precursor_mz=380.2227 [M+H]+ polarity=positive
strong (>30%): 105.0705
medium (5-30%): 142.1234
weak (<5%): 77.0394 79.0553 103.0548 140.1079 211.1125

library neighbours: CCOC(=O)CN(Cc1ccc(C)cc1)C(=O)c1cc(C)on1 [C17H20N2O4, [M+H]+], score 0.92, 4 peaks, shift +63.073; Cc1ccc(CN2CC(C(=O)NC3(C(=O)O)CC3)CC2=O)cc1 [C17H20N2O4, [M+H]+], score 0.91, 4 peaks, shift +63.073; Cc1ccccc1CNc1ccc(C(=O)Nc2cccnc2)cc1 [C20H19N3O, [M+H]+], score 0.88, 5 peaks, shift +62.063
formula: C24H29NO3
fragments: 142.1234 C8H16NO+, 105.0705 C8H9+, 103.0548 C8H7+, 79.0553 C6H7+, 77.0394 C6H5+
smiles: Cc1cccc(COc2cccc(CC(=O)N3CCC4(CCCOC4)C3)c2)c1
instrument: Bruker timsTOF Pro 2
collision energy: 40 eV
ccs: 198.0
